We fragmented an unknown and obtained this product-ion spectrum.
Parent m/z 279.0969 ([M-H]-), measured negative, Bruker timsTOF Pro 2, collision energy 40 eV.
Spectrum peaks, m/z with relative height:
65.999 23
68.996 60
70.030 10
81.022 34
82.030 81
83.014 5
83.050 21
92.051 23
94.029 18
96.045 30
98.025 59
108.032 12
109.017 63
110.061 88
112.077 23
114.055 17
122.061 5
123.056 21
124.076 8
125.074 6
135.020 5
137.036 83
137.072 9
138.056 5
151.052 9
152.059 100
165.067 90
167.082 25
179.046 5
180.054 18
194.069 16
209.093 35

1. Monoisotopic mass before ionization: 280.1035
2. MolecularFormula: C11H15F3N2O3
3. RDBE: 4
4. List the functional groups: amide, alcohol, trifluoromethyl
5. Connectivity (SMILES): N(CC(C)(O)C(F)(F)F)C(=O)c1c(CC)noc1C
